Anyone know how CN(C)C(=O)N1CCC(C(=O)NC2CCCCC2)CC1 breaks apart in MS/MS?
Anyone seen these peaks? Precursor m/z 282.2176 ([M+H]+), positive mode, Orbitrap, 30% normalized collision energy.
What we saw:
72.0441;6% (C3H6NO+)
83.0853;4% (C6H11+)
84.0805;4% (C5H10N+)
112.0754;100% (C6H10NO+)
119.0853;3%
164.0930;4%
194.1539;6% (C12H20NO+)
237.1599;7% (C13H21N2O2+)
